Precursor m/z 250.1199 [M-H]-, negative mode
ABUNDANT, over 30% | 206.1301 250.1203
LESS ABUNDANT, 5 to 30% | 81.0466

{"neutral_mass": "251.1270", "candidate_formulas": "C12H17N3O3 (+0.7 ppm), C10H19F2N3S (+1.6 ppm), C9H18FN3O4 (-3.8 ppm), C10H14FN7 (-9.1 ppm); 8 CHNOPSFCl formulas within 10 ppm", "formula": "C12H17N3O3", "fragments": "206.1301 C11H16N3O-, 81.0466 C4H5N2-", "neutral_losses": "CO2 (carbon dioxide) to 206.1301", "smiles": "Cn1cncc1C(=O)N1CCCC(C)(C(=O)O)C1", "name": "3-methyl-1-(1-methyl-1H-imidazole-5-carbonyl)piperidine-3-carboxylic acid", "instrument": "Bruker timsTOF Pro 2", "collision_energy": "20 eV", "ccs": "156.5"}
